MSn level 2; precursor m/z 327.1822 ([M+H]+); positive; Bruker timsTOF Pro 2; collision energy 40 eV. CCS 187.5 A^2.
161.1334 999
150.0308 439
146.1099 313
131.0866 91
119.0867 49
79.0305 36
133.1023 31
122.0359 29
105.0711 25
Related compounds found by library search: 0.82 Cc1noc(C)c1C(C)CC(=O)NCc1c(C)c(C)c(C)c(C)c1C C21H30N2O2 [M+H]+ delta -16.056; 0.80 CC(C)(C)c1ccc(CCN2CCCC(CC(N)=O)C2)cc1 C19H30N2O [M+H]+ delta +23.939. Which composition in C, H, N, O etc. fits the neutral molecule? C18H22N4O2. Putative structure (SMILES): CC(NC(=O)c1nccnc1C(N)=O)c1ccc(C(C)(C)C)cc1. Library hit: N2-[1-(4-tert-butylphenyl)ethyl]pyrazine-2,3-dicarboxamide.
